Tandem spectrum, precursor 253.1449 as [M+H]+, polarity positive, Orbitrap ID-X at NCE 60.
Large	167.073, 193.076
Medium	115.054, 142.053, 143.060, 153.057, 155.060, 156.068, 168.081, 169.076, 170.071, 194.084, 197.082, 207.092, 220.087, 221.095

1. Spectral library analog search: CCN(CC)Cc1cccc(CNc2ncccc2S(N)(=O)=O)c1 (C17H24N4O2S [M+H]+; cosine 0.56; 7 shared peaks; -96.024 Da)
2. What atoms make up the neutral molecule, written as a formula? C15H16N4
3. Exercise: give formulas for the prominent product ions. 193.076 C13H9N2+, 170.071 C10H8N3+, 167.073 C12H9N+
4. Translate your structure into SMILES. CC1CCN(c2cccc(-n3cccn3)c2C#N)C1
